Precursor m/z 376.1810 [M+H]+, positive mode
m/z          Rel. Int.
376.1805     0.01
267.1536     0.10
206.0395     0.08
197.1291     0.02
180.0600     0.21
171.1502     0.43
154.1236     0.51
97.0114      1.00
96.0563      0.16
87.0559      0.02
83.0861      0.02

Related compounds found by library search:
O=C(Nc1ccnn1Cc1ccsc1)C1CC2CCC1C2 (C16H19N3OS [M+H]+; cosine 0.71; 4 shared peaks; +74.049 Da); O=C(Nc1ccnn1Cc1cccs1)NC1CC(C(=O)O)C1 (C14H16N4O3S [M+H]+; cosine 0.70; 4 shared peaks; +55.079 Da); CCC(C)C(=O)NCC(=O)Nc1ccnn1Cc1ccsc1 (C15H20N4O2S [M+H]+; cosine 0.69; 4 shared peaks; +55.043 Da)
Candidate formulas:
C19H31Cl2NO2 (+1.4 ppm), C18H25N5O2S (+2.2 ppm), C25H26ClN (-4.4 ppm), C11H25F3N7O2P (-5.9 ppm); 71 CHNOPSFCl formulas within 10 ppm
What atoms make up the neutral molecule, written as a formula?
C18H25N5O2S
What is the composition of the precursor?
C18H26N5O2S+
Top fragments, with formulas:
206.0395 C9H8N3OS+; 180.0600 C8H10N3S+; 171.1502 C9H19N2O+; 154.1236 C9H16NO+; 97.0114 C5H5S+; 96.0563 C4H6N3+
Translate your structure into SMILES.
n1(Cc2cccs2)nccc1NC(=O)NCCNC(=O)CC1CCCC1
Instrument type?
Bruker timsTOF Pro 2
CE:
20/40/60 eV combined
CCS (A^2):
192.2
